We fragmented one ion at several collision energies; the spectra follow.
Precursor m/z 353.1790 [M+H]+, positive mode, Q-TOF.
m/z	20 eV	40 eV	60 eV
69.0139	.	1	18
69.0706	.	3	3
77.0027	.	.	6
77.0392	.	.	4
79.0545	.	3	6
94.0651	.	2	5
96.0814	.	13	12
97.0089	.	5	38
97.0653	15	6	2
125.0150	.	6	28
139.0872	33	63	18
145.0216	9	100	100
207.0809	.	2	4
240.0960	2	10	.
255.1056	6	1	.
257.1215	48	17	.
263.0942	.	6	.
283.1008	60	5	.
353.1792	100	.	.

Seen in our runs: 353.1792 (C17H23F2N4O2+) tops the low-energy scan, 145.0216 (C5H3F2N2O+) tops the high-energy scan.
{"formula": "C17H22F2N4O2", "smiles": "CC1(CC(=O)N2CC3CCC(C2)N3C(=O)c2cc(C(F)F)[nH]n2)CC1"}
